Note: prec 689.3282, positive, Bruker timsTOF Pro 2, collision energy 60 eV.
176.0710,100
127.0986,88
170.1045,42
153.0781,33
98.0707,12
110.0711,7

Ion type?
[2M+H]+
Theoretical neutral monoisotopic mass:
344.1597
Composition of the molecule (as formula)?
C16H20N6O3
RDBE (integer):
10
List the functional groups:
lactam, urea, benzene ring
Can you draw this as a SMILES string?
CCn1cnnc1CNC(=O)NC(C)c1ccc2c(c1)NC(=O)CO2
